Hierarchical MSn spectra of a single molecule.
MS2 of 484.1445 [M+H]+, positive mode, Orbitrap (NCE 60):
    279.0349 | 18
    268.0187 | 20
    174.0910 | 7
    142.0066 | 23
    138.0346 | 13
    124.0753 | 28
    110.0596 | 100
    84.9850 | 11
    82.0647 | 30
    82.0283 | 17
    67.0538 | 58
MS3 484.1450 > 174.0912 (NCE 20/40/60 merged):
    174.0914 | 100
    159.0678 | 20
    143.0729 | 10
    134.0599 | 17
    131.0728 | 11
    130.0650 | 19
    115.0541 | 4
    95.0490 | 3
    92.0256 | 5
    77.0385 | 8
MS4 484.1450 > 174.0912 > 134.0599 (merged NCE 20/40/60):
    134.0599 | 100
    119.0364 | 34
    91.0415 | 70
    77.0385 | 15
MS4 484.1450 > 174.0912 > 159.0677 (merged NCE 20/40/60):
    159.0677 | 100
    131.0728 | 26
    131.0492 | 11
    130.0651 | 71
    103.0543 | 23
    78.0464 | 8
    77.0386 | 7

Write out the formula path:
C23H23FN5O4S+ -(C12H11FN4O3S)-> C11H12NO+ -(C3H4)-> C8H8NO+
C23H23FN5O4S+ -(C12H11FN4O3S)-> C11H12NO+ -(CH3)-> C10H9NO+
formula: C23H22FN5O4S
smiles: COc1ccc(NC(=O)C2CCN(C(=O)c3nnc(C(=O)Nc4ccc(F)cc4)s3)CC2)cc1
name: 1-{5-[(4-FLUOROPHENYL)CARBAMOYL]-1,3,4-THIADIAZOLE-2-CARBONYL}-N-(4-METHOXYPHENYL)PIPERIDINE-4-CARBOXAMIDE
